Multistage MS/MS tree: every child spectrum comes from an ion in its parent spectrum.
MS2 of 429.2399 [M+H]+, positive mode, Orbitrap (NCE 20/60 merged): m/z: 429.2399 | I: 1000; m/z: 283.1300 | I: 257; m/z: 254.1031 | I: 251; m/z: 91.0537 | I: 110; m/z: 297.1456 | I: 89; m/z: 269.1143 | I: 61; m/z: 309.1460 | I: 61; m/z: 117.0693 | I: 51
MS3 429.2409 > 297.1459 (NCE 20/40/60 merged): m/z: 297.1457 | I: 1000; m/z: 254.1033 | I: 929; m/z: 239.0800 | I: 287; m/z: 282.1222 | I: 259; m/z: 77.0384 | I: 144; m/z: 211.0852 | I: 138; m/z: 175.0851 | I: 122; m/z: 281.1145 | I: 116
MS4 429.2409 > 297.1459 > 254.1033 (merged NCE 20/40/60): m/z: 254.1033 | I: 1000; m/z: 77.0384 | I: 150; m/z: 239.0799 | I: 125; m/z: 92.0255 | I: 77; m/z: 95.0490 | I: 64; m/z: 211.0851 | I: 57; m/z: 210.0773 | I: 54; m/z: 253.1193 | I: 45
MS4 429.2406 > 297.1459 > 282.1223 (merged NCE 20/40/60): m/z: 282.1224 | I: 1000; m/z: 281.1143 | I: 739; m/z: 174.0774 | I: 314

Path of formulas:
C25H29N6O+ -(C10H12)-> C15H17N6O+ -(C2H5N)-> C13H12N5O+
C25H29N6O+ -(C10H12)-> C15H17N6O+ -(CH3)-> C14H14N6O+
FORMULA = C25H28N6O
SMILES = COc1ccc(Nc2nc(N3CCC(Cc4ccccc4)CC3)nc3c2cnn3C)cc1
